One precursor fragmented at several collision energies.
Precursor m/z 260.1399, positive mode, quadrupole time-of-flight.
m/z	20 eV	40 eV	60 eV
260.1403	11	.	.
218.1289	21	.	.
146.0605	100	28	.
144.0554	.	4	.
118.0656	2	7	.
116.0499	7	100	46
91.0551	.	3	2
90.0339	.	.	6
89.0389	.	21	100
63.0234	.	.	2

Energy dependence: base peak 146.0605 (C9H8NO+) at low CE -> 89.0389 (C7H5+) at high CE.
adduct: [M+H]+
fragments: 218.1289 C12H16N3O+, 146.0605 C9H8NO+, 116.0499 C8H6N+, 89.0389 C7H5+
formula: C14H17N3O2
smiles: COc1ccc(C#N)cc1CN1CCNC(=O)CC1
